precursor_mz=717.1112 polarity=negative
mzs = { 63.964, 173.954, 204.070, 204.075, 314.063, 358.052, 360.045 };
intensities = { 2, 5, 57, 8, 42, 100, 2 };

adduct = [2M-H]-
formula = C15H18ClNO5S
smiles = O=C(O)c1cc(Cl)cc(S(=O)(=O)N(CC2CCOC2)C2CC2)c1
instrument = Bruker timsTOF Pro 2
collision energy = 20/40/60 eV combined
ccs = 251.3
